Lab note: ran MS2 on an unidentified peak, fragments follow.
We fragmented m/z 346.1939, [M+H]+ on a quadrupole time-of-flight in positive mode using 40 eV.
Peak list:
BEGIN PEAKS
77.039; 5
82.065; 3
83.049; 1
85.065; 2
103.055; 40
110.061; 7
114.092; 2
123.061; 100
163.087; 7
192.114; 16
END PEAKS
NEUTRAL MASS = 345.1853
PRECURSOR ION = C19H25FN3O2+
FRAGMENTS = 123.061 C8H8F+; 103.055 C8H7+
FORMULA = C19H24FN3O2
RDBE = 9
GROUPS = methoxy, tertiary amine, benzene ring, piperidine, aryl fluoride
SMILES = COC1(c2nc(C3CC3)no2)CCN(C(C)c2ccccc2F)CC1
NAME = 4-(3-cyclopropyl-1,2,4-oxadiazol-5-yl)-1-[1-(2-fluorophenyl)ethyl]-4-methoxypiperidine
